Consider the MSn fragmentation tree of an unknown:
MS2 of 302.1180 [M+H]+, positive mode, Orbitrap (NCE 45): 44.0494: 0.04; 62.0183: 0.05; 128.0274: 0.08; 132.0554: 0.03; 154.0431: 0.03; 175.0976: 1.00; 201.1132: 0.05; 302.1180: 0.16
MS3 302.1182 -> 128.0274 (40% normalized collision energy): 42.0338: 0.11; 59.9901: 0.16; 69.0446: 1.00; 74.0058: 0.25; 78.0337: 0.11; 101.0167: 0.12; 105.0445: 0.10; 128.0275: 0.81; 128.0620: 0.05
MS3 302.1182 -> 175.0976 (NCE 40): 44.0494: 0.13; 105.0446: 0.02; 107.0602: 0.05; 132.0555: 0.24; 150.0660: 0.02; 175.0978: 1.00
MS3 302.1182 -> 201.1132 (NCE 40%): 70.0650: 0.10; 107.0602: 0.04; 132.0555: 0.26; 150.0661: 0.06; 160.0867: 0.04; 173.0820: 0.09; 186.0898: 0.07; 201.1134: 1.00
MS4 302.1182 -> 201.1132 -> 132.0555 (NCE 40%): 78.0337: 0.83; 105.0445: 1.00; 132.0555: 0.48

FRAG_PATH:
C13H16N7S+ -(C9H10N4)-> C4H6N3S+
C13H16N7S+ -(C4H5N3S)-> C9H11N4+
C13H16N7S+ -(C2H3N3S)-> C11H13N4+ -(C4H7N)-> C7H6N3+
1. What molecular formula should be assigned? C13H15N7S
2. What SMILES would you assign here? Cn1ccc2c(N3CCN(c4cnsn4)CC3)ncnc21
